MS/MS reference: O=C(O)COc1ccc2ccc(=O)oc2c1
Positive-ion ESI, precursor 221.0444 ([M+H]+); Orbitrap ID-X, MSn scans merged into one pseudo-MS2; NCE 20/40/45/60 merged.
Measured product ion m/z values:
strong (>30%): 78.0463 107.0491 119.0491 [C8H7O+] 134.0363 [C8H6O2+] 163.0389 [C9H7O3+] 221.0444 [C11H9O5+]
medium (5-30%): 52.0307 65.0385 77.0385 [C6H5+] 79.0541 91.0542 95.0491 106.0414 162.0311 [C9H6O3+]
weak (<5%): 51.0229 89.0386
